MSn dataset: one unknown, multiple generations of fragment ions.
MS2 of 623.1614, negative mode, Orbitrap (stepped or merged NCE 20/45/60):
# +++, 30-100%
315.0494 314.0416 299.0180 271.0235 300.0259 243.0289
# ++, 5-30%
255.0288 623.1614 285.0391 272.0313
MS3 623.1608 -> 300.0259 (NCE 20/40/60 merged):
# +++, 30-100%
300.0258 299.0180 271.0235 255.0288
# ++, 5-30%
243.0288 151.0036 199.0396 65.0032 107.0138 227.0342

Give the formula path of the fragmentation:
C28H31O16- -(C13H23O9)-> C15H8O7-
Give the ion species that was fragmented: [M-H]-
Formula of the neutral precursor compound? C28H32O16
Classification: Flavonoids / Flavonoid glycosides
Can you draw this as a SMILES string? COc1cc(-c2oc3cc(O)cc(O)c3c(=O)c2OC2OC(COC3OC(C)C(O)C(O)C3O)C(O)C(O)C2O)ccc1O
